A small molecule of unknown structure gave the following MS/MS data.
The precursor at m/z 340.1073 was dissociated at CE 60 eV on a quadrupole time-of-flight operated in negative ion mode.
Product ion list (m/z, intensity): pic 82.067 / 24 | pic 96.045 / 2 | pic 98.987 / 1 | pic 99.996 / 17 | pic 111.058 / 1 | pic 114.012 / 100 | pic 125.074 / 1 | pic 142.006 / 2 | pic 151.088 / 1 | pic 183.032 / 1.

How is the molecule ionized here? [M-H]-. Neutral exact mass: 341.1142. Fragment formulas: 114.012 C5H5ClN-, 99.996 C4H3ClN-, 82.067 C5H8N-. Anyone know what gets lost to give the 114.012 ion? C10H14N2O4. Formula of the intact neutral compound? C15H20ClN3O4. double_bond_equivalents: 7. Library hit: 3-[4-(4-chloro-1-methyl-1H-pyrrole-2-carbonyl)piperazin-1-yl]oxolane-3-carboxylic acid. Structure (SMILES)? Cn1cc(Cl)cc1C(=O)N1CCN(C2(C(=O)O)CCOC2)CC1.
